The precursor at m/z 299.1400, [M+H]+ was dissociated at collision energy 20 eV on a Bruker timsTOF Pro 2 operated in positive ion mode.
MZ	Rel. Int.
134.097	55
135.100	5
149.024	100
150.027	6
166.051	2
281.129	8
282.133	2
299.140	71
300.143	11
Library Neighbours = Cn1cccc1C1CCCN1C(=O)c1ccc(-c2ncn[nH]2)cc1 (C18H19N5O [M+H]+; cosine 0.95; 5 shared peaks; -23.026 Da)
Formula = C17H18N2O3
Fragments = 281.129 C17H17N2O2+, 149.024 C8H5O3+, 134.097 C9H12N+
Smiles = c1(C(=O)NC(c2ccccn2)C(C)C)ccc2c(c1)OCO2
Name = N-[2-methyl-1-(pyridin-2-yl)propyl]-1,3-dioxaindane-5-carboxamide
